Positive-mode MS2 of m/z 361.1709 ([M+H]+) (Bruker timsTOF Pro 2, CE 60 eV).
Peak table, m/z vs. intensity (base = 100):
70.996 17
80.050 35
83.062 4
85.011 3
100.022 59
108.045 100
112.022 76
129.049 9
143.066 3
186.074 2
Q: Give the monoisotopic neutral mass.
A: 360.1620
Q: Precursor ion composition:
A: C18H25N4O2S+
Q: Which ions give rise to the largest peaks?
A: 112.022 C5H6NS+, 108.045 C6H6NO+, 100.022 C4H6NS+
Q: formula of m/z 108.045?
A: C6H6NO+
Q: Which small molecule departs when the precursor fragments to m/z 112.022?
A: C13H19N3O2
Q: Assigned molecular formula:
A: C18H24N4O2S
Q: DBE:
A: 9
Q: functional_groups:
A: urea; pyridine; thiazole
Q: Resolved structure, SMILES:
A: Cc1ncc(CN(C)C(=O)NCc2cccnc2OC2CCCC2)s1
